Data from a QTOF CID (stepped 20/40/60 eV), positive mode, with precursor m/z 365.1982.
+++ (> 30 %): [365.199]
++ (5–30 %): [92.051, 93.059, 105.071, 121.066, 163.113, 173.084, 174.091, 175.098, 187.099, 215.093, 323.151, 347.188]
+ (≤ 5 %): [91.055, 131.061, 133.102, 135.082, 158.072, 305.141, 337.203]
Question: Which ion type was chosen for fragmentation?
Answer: [M+H]+
Question: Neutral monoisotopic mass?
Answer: 364.1899
Question: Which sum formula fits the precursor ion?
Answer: C21H25N4O2+
Question: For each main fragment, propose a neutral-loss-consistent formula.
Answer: 347.188 C21H23N4O+, 215.093 C11H11N4O+, 187.099 C10H11N4+, 174.091 C11H12NO+, 93.059 C6H7N+
Question: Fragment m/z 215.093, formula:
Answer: C11H11N4O+
Question: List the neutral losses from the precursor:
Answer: H2O (water) to 347.188
Question: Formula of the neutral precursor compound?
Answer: C21H24N4O2
Question: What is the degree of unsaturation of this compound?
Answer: 12
Question: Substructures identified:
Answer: amide, benzene ring, pyridine, pyrazole
Question: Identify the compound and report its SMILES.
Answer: Cc1cc(OCC(=O)Nc2ccn(Cc3ccncc3)n2)ccc1C(C)C
